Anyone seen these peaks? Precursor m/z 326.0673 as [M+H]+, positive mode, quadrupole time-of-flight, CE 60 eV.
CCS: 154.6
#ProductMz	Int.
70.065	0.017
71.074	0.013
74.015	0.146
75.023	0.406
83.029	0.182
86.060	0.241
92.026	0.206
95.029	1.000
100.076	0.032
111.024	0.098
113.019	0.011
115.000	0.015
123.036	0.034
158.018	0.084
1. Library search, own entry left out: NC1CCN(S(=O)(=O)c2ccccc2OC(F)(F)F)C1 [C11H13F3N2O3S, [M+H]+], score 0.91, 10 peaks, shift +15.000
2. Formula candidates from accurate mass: C12H14F3NO4S (+1.4 ppm), C10H11F4N5OS (-6.2 ppm), C10H20Cl2F2NO2P (+7.2 ppm), C12H20ClNO3S2 (+8.3 ppm), C18H12FNO2S (+8.4 ppm); 78 CHNOPSFCl formulas within 10 ppm
3. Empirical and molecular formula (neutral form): C12H14F3NO4S
4. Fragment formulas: 123.036 C3H9NO2S+, 92.026 C6H4O+, 86.060 C4H8NO+, 75.023 C6H3+, 74.015 C6H2+
5. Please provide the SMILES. CC1COCCN1S(=O)(=O)c1ccccc1OC(F)(F)F
